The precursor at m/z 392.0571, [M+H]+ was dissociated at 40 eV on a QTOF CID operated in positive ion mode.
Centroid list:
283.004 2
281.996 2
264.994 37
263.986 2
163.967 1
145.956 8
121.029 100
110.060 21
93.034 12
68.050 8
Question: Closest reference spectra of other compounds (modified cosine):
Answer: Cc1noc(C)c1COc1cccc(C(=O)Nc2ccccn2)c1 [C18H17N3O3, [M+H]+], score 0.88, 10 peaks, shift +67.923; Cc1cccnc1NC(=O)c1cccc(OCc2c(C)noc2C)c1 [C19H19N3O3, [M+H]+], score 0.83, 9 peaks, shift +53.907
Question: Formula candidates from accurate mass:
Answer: C12H18ClF3N3O2PS (+0.1 ppm), C15H14N5O4PS (-1.5 ppm), C18H15Cl2N3O3 (+2.0 ppm), C11H17ClF3N5OS2 (-4.3 ppm), C10H12F3N3O10 (+6.0 ppm); 186 CHNOPSFCl formulas within 10 ppm
Question: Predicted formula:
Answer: C18H15Cl2N3O3
Question: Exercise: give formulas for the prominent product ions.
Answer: 264.994 C12H7Cl2N2O+; 121.029 C7H5O2+; 110.060 C6H8NO+
Question: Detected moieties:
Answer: amide; benzene ring; pyridine; aryl chloride
Question: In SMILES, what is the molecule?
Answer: Cc1noc(C)c1COc1cccc(C(=O)Nc2cc(Cl)c(Cl)cn2)c1
Question: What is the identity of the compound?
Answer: N-(4,5-dichloropyridin-2-yl)-3-[(3,5-dimethyl-1,2-oxazol-4-yl)methoxy]benzamide
